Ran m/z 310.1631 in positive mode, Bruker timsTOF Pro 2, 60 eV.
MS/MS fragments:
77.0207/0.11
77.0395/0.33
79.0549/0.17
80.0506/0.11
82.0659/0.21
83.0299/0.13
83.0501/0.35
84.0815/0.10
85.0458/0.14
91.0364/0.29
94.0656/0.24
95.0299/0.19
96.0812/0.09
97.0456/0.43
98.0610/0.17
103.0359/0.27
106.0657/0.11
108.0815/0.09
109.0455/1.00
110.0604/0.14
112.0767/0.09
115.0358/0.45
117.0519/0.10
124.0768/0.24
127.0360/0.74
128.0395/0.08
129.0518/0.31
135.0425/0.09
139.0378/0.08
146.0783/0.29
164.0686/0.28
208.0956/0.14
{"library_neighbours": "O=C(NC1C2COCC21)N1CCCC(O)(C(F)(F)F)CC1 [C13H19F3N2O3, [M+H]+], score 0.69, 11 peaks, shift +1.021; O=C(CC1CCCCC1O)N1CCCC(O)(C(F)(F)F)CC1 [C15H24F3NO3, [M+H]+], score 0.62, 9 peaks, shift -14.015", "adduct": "[M+H]+", "candidate_formulas": "C14H22F3NO3 (+2.1 ppm), C11H24ClN5O3 (-3.1 ppm), C7H19F4N7O2 (+7.1 ppm), C13H28NO3PS (+9.9 ppm); 24 CHNOPSFCl formulas within 10 ppm", "formula": "C14H22F3NO3", "fragments": "164.0686 C7H9F3N+, 146.0783 C7H10F2N+, 129.0518 C4H8F3O+, 127.0360 C4H6F3O+, 115.0358 C6H5F2+, 109.0455 C4H7F2O+, 91.0364 C4H5F2+, 83.0501 C5H7O+", "smiles": "CCOCC1(C(=O)N2CCCC(O)(C(F)(F)F)CC2)CC1"}
